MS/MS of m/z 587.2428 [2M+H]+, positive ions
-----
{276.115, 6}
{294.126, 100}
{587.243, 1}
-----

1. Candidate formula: C14H16FN3O3
2. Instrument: Bruker timsTOF Pro 2
3. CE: 20 eV
4. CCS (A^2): 230.7
